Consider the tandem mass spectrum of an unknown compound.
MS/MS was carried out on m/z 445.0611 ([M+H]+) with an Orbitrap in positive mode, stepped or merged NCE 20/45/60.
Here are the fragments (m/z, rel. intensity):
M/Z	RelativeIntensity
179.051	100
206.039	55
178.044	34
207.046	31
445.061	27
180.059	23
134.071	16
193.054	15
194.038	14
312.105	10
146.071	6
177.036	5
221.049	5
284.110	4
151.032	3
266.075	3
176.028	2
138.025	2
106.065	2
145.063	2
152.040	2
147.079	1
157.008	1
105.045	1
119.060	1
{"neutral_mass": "444.0538", "fragments": "312.105 C16H16N4OS+, 221.049 C9H9N4OS+, 206.039 C9H8N3OS+, 194.038 C8H8N3OS+, 180.059 C8H10N3S+", "formula": "C17H15F3N4O3S2", "groups": "amide; sulfone; benzene ring; thiophene; trifluoromethyl", "smiles": "Cc1nnc2sc(C(=O)NCc3ccc(S(=O)(=O)C(F)(F)F)cc3)c(N)c2c1C"}
